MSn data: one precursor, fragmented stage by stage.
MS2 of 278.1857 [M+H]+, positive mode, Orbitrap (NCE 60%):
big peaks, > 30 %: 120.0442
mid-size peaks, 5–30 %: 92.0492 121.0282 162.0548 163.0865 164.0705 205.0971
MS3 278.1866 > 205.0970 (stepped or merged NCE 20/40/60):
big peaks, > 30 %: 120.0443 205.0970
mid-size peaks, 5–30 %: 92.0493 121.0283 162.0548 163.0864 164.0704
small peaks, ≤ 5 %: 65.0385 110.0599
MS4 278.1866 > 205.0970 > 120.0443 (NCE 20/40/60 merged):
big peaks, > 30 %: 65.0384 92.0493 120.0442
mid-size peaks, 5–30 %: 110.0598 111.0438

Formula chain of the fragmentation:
C15H24N3O2+ -(C4H11N)-> C11H13N2O2+ -(C4H7NO)-> C7H6NO+
Determine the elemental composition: C15H23N3O2
Which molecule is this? N-Acetylprocainamide
Structure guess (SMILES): N(CCN(CC)CC)C(=O)c1ccc(NC(C)=O)cc1
